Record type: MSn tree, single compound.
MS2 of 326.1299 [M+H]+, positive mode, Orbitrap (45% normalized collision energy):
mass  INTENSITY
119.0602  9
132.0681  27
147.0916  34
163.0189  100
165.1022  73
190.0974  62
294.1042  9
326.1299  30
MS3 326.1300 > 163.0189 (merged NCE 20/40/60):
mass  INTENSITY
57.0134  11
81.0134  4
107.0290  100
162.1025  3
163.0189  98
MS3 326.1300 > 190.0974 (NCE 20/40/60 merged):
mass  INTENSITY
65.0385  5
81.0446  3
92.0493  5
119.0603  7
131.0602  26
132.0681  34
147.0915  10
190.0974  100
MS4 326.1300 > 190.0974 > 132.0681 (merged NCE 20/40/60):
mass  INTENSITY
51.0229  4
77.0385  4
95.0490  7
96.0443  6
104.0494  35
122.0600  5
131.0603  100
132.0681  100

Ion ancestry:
C18H17FN3O2+ -(C9H13N3)-> C9H4FO2+
C18H17FN3O2+ -(C8H5FO)-> C10H12N3O+ -(C2H4NO)-> C8H8N2+
- Best-fit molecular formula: C18H16FN3O2
- Identify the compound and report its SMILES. c12ccc(F)cc1cc(C(=O)Nc1nc(CC)cc(C3CC3)n1)o2
- Name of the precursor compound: N-(4-Cyclopropyl-6-ethylpyrimidin-2-yl)-5-fluorobenzofuran-2-carboxamide
